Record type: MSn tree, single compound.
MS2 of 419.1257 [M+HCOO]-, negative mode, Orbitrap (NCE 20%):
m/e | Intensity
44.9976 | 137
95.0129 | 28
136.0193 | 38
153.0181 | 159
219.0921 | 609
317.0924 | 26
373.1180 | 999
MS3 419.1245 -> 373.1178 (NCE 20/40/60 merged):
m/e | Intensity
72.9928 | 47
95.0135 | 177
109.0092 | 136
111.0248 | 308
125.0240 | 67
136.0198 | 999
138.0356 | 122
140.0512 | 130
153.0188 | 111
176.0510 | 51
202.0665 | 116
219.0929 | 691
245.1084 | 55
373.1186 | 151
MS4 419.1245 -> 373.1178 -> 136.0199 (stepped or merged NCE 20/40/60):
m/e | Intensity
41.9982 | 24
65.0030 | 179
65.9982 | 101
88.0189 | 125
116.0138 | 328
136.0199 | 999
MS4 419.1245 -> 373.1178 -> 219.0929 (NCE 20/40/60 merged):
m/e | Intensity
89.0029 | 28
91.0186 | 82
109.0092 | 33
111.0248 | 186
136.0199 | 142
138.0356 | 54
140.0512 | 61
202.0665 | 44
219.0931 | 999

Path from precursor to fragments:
C20H20FN2O7- -(CH2O2)-> C19H18FN2O5- -(C12H15NO4)-> C7H3FNO-
Formula: C19H19FN2O5
Smiles: O=c1cc(CO)oc(CN2CCC(c3noc4cc(F)ccc34)CC2)c1O
